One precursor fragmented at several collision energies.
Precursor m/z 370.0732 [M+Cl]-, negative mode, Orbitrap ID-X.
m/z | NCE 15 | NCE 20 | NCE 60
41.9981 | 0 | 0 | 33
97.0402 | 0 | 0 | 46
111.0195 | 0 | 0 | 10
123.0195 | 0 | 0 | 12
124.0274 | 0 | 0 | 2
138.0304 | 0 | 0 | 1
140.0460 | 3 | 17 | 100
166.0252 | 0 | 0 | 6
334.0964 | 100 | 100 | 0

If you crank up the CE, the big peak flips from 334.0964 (C16H17ClN3O3-) to 140.0460 (C5H6N3O2-).
- Top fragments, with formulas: 334.0964 C16H17ClN3O3-, 140.0460 C5H6N3O2-, 123.0195 C5H3N2O2-, 97.0402 C4H5N2O-, 41.9981 CNO-
- MolecularFormula: C16H18ClN3O3
- Propose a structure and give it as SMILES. CCCC(C(=O)NCc1cc(=O)[nH]c(=O)[nH]1)c1ccc(Cl)cc1
